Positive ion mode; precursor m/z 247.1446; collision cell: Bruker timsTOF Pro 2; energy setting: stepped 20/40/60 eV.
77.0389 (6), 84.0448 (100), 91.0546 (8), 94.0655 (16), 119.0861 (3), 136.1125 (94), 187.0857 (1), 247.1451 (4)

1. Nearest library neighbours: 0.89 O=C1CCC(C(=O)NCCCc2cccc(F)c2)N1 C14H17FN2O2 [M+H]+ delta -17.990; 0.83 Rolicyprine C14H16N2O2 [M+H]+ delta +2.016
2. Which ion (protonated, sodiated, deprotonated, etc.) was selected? [M+H]+
3. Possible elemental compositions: C7H18N8S (-0.8 ppm), C14H18N2O2 (+2.0 ppm), C12H23O3P (-4.7 ppm), C13H23ClO2 (-5.4 ppm), C9H18F4N2O (+7.3 ppm); 8 CHNOPSFCl formulas within 10 ppm
4. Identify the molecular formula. C14H18N2O2
5. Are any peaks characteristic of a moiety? 91.0546 = benzyl/tropylium; 77.0389 = phenyl
6. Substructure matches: amide; lactam; benzene ring
7. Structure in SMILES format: O=C1CCC(C(=O)Nc2cccc(C(C)C)c2)N1
